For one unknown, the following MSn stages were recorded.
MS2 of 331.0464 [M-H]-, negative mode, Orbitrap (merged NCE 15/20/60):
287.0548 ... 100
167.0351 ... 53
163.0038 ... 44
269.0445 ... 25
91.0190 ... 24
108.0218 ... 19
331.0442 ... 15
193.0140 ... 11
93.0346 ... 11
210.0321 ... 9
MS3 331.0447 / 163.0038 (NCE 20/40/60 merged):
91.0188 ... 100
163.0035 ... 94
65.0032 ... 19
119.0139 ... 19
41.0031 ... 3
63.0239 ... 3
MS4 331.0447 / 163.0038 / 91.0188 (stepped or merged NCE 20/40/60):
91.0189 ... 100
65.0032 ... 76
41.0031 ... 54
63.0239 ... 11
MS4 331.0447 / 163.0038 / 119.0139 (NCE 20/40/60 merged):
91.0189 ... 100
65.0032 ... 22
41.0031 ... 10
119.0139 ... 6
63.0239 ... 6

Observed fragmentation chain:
C16H11O8-, minus C8H8O4 gives C8H3O4-, minus C2O3 gives C6H3O-
C16H11O8-, minus C8H8O4 gives C8H3O4-, minus CO2 gives C7H3O2-
{"formula": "C16H12O8", "smiles": "COC(=O)c1cc(O)c(C(=O)c2c(O)cccc2C(=O)O)c(O)c1", "name": "2-(2,6-dihydroxy-4-methoxycarbonylbenzoyl)-3-hydroxybenzoic acid"}
